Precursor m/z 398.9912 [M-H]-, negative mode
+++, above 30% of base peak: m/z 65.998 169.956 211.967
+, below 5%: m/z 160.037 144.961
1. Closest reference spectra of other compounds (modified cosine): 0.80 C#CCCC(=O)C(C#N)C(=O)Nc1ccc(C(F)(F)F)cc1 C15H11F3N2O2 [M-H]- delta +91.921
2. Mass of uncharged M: 399.9993
3. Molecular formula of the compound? C17H9Cl2F3N2O2
4. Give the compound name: TPC2-A1-N
5. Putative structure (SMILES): N#CC(C(=O)Nc1ccc(C(F)(F)F)cc1)=C(O)c1cc(Cl)cc(Cl)c1
6. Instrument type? Orbitrap ID-X
7. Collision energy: 60% (normalized)
